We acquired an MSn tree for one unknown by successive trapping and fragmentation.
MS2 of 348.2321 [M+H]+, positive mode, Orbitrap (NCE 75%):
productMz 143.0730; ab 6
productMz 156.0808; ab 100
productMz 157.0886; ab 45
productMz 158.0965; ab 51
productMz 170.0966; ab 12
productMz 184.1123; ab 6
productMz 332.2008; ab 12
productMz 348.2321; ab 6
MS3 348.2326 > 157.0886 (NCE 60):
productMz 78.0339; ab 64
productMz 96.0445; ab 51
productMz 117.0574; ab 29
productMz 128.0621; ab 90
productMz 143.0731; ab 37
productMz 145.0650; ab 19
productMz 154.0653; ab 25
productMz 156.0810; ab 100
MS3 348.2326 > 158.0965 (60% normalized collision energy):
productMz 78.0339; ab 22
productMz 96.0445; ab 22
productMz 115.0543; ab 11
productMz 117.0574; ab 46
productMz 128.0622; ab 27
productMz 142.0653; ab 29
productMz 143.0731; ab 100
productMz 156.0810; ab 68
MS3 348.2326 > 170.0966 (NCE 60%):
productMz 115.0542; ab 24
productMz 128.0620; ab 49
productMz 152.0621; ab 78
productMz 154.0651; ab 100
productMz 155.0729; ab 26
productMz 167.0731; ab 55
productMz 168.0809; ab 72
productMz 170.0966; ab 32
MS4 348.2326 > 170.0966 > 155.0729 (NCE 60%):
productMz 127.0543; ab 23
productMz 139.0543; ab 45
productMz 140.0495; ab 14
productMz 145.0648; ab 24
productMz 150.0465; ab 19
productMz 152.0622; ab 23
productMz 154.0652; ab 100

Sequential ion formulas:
C24H30NO+ -(C13H19O)-> C11H11N+
C24H30NO+ -(C13H18O)-> C11H12N+
C24H30NO+ -(C12H18O)-> C12H12N+ -(CH3)-> C11H9N+
Q: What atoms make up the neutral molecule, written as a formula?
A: C24H29NO
Q: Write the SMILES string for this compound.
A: CC12CCC(=O)C=C1CCC1C2CCC2(C)C(c3cccnc3)=CCC12
